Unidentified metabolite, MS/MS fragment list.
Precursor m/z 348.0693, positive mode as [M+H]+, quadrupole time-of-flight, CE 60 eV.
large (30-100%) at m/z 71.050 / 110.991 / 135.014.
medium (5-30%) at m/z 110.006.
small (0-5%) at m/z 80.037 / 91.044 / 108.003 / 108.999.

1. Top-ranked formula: C12H17N3O5S2
2. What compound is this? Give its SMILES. c1(CNS(=O)(=O)CC(COC)OC)noc(-c2cccs2)n1
